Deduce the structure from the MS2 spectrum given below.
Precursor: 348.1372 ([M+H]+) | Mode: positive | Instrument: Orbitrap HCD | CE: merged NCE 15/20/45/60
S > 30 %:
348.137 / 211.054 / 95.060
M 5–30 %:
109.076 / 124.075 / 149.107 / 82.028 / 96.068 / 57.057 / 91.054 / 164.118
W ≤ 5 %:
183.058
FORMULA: C17H21N3O3S
SMILES: CC(=O)c1cccc(S(=O)(=O)N2CCCC(c3ccn(C)n3)C2)c1
